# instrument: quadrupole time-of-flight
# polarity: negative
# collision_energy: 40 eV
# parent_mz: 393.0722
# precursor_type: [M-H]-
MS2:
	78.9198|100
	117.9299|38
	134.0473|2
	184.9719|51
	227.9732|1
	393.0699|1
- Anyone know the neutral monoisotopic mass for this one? 394.0805
- Can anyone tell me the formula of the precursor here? C17H19BrFN4O-
- Dominant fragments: 184.9719 C6H6BrN2-, 78.9198 Br-
- How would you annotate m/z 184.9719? C6H6BrN2-
- Determine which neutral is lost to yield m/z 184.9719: C11H13FN2O
- Which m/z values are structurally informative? 78.9198 = bromide
- Based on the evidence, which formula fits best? C17H20BrFN4O
- RDBE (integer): 9
- functional_groups: amide, tertiary amine, benzene ring, pyrazole, aryl fluoride, aryl bromide
- Please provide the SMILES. CN(C)C(CNC(=O)c1[nH]nc(C2CC2)c1Br)c1cccc(F)c1
